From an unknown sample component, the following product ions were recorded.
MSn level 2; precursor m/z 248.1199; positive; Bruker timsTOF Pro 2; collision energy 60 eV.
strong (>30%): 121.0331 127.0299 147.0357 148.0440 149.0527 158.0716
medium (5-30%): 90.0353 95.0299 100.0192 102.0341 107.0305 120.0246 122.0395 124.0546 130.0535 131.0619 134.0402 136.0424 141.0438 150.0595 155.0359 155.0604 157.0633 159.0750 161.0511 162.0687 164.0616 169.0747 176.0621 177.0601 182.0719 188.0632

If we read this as [M+H]+, the neutral should be 248.1199 - 1.0073 = 247.1126 Da.
12 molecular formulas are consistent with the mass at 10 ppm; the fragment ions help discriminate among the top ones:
C13H14FN3O +2.2 ppm, 97%
C12H19ClFNO -5.2 ppm, 64%
C6H11F2N9 +8.4 ppm, 94%
C8H17N5O2S +9.4 ppm, 69%
C13H14FN3O explains the most fragment signal, so it is taken as the formula (+2.2 ppm, 8 rings plus double bonds).
Peak-by-peak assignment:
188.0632 C10H7FN3+, loss of C3H8O
176.0621 C9H7FN3+, loss of C4H8O
161.0511 C9H6FN2+, loss of C4H9NO
158.0716 C9H8N3+, loss of C4H7FO
149.0527 C8H6FN2+, loss of C5H9NO
148.0440 C8H5FN2+, loss of C5H10NO
147.0357 C8H4FN2+, loss of C5H11NO
Note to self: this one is c1nc(N2CCCC(O)C2)c2c(F)cccc2n1, C13H14FN3O.
